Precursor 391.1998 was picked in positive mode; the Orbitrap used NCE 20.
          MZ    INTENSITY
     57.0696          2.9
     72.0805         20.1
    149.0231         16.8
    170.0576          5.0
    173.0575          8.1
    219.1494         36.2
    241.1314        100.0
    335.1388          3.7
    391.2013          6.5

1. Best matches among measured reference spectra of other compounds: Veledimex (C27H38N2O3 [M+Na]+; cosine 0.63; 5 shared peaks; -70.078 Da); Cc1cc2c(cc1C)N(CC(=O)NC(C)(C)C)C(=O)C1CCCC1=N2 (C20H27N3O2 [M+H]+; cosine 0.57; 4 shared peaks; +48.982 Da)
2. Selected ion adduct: [M+Na]+
3. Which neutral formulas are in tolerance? C19H29FN2O4 (-1.5 ppm), C22H28N2O3 (+1.6 ppm), C13H33N6O2PS (-4.8 ppm); 22 CHNOPSFCl formulas within 5 ppm
4. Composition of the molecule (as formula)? C22H28N2O3
5. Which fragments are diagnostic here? 57.0696 = butyl cation
6. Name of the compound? Methoxyfenozide
7. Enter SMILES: COc1cccc(C(=O)NN(C(=O)c2cc(C)cc(C)c2)C(C)(C)C)c1C
